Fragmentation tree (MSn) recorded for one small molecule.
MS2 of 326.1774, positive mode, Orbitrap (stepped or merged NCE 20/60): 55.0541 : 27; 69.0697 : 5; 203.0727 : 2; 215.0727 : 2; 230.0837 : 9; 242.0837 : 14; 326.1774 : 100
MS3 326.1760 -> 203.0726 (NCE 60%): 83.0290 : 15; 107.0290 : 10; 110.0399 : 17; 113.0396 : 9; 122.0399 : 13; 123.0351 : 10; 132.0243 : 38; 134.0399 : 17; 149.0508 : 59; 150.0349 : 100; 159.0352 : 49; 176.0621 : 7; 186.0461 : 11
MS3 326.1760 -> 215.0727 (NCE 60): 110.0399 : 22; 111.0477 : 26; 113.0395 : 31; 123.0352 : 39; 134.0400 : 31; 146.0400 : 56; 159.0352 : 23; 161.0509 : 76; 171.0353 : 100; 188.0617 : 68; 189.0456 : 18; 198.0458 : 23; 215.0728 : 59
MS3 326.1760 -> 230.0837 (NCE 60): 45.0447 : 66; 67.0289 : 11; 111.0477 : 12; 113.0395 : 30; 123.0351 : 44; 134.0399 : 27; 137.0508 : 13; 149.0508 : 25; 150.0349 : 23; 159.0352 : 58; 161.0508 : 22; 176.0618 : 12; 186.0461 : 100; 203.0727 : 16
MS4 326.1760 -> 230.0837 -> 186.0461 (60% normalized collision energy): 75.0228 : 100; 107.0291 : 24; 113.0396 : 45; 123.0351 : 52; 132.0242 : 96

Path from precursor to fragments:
C18H21FN5+ -(C7H13N)-> C11H8FN4+
C18H21FN5+ -(C7H12)-> C11H9FN5+ -(CH4N2)-> C10H5FN3+
adduct	[M+H]+
formula	C18H20FN5
smiles	CC1CC(C)CN(c2ncnc3c2cnn3-c2ccc(F)cc2)C1
